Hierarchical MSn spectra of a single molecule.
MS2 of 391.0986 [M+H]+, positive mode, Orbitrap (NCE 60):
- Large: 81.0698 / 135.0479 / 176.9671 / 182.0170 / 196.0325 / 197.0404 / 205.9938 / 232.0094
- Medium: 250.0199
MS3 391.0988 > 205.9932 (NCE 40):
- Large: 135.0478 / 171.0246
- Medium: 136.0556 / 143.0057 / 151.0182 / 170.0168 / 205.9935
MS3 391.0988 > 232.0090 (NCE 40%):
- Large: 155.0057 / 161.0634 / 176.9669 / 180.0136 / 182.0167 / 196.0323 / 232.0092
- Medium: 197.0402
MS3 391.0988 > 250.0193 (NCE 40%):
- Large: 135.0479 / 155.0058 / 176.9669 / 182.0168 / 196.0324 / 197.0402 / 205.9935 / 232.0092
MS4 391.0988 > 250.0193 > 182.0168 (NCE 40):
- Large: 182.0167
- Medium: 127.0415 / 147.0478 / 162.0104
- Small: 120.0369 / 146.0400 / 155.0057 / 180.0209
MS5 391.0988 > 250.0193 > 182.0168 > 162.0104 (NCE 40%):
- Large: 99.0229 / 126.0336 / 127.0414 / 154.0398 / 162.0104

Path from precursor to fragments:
C17H22Cl2FN2O3+ -(C9H15NO3)-> C8H7Cl2FN+
C17H22Cl2FN2O3+ -(C7H13NO3)-> C10H9Cl2FN+
C17H22Cl2FN2O3+ -(C7H11NO2)-> C10H11Cl2FNO+ -(CH5ClO)-> C9H6ClFN+ -(FH)-> C9H5ClN+
What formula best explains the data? C17H21Cl2FN2O3
Structure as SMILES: c1(F)cc(C2CN(C(=O)NC3CCC(O)CC3)CCO2)c(Cl)cc1Cl
